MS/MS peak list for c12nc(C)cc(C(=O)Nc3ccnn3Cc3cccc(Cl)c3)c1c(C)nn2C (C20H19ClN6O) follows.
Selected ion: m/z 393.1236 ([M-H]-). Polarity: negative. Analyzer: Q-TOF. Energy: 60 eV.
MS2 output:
# TALL, 30-100%
145.065 108.021 160.089 224.094
# MEDIUM, 5-30%
228.088 267.101 117.044
# SHORT, 0-5%
117.048 107.013 204.034 232.029 232.024 66.034 185.069 228.093
